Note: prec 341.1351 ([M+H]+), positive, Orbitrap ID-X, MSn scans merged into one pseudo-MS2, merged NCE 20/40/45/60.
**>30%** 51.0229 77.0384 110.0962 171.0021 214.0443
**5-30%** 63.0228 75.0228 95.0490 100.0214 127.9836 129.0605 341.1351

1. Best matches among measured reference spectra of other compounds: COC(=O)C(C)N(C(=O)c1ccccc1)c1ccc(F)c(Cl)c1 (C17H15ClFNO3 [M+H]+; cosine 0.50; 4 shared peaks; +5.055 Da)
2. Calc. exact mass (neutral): 340.1279
3. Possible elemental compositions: C16H24N2O2S2 (-0.3 ppm), C14H18F2N6S (-1.0 ppm), C15H20N2O7 (+2.3 ppm), C18H25ClO2S (+4.2 ppm); 35 CHNOPSFCl formulas within 5 ppm
4. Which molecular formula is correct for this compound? C16H24N2O2S2
5. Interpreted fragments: 110.0962 C7H12N+, 77.0384 C6H5+, 51.0229 C4H3+
6. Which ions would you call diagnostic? 77.0384 = phenyl
7. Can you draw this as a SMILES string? O=S(=O)(c1ccccc1)N1CCCSCC1CN1CCCC1
